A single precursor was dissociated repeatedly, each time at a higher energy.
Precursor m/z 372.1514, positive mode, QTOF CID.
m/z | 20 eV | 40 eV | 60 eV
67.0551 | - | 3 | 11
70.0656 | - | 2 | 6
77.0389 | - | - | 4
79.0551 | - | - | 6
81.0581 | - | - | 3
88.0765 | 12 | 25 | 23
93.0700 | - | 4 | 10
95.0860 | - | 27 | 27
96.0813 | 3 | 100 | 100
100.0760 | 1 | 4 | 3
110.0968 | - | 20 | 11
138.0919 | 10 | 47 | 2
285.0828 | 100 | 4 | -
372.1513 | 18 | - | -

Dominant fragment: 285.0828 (C13H18ClN2OS+) at low energy, 96.0813 (C6H10N+) at high energy.
1. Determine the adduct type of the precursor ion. [M+H]+
2. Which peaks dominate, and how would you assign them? 285.0828 C13H18ClN2OS+; 138.0919 C8H12NO+; 110.0968 C7H12N+; 96.0813 C6H10N+; 95.0860 C7H11+; 93.0700 C7H9+; 88.0765 C4H10NO+; 67.0551 C5H7+
3. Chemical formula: C17H26ClN3O2S
4. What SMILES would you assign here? CCC1(N2CCOCC2)CCN(C(=O)Nc2c(C)csc2Cl)CC1
